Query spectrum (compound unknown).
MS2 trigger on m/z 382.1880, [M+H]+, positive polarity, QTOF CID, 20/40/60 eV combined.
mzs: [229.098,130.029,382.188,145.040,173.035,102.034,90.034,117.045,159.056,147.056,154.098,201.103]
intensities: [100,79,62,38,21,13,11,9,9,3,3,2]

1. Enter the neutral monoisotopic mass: 381.1801
2. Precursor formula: C20H24N5O3+
3. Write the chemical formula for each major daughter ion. 229.098 C13H13N2O2+, 173.035 C9H5N2O2+, 145.040 C8H5N2O+, 130.029 C8H4NO+, 117.045 C7H5N2+
4. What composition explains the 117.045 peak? C7H5N2+
5. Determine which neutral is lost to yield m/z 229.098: C7H11N3O
6. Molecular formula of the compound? C20H23N5O3
7. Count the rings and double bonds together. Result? 12
8. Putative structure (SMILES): Cc1noc(C2CCN(C(=O)c3nn(CC(C)C)c(=O)c4ccccc34)C2)n1
9. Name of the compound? 4-[3-(3-methyl-1,2,4-oxadiazol-5-yl)pyrrolidine-1-carbonyl]-2-(2-methylpropyl)-1,2-dihydrophthalazin-1-one
